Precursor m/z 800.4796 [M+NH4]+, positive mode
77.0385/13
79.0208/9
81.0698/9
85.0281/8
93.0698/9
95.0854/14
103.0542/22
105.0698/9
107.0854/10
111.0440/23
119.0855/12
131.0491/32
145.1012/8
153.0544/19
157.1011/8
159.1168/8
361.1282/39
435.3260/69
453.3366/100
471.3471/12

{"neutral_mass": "782.4453", "formula": "C41H66O14", "fragments": "453.3366 C30H45O3+, 435.3260 C30H43O2+, 111.0440 C6H7O2+", "class": "Lipids and lipid-like molecules > Steroids and steroid derivatives > Steroidal glycosides", "groups": "carboxylic acid; alcohol; glycoside; steroid-type tetracycle", "smiles": "CC(=CCCC(C)C1CC(O)C2(C)C3CCC4C(C)(C)C(OC5OCC(O)C(O)C5OC5OC(CO)C(O)C(O)C5O)CCC45CC35CC(O)C12C)C(=O)O", "instrument": "Orbitrap ID-X, MSn scans merged into one pseudo-MS2", "collision_energy": "NCE 15/20/40/60 merged"}
